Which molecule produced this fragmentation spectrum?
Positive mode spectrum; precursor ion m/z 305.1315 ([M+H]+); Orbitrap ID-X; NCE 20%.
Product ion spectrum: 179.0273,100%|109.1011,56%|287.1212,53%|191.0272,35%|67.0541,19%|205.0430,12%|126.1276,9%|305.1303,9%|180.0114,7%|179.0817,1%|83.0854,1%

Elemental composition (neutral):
C16H20N2O2S
Functional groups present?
amide, alcohol, benzene ring, thiazole
Tentative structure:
O=C(NCC(O)C1CCCCC1)c1nc2ccccc2s1
